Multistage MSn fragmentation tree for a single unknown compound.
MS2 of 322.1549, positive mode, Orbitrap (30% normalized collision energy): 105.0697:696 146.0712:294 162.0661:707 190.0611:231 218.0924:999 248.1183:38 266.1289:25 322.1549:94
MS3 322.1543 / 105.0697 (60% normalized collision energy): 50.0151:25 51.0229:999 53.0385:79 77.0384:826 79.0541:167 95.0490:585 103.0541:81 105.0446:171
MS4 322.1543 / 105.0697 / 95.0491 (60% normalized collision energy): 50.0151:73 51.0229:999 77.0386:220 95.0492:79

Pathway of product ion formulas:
C19H20N3O2+, minus C11H11N3O2 gives C8H9+
Ionized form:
[M+H]+
Proposed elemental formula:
C19H19N3O2
Connectivity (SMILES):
CCOC(=O)c1nc(NC(C)c2ccccc2)c2ccccc2n1
Proposed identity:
ethyl 4-[(1-phenylethyl)amino]quinazoline-2-carboxylate
